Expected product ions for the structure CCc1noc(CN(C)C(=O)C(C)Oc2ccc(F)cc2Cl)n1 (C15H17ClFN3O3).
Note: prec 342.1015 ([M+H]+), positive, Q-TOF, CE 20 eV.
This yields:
(70.0658 : 6) (C4H8N+)
(97.0766 : 19)
(99.0557 : 4) (C4H7N2O+)
(125.0712 : 3) (C6H9N2O+)
(126.0670 : 2)
(140.0817 : 7) (C6H10N3O+)
(141.0901 : 8)
(142.0983 : 23) (C6H12N3O+)
(152.0591 : 3)
(168.1140 : 68)
(173.0172 : 100) (C8H7ClFO+)
(196.1087 : 32)
(197.1165 : 13)
(342.1023 : 22) (C15H18ClFN3O3+)
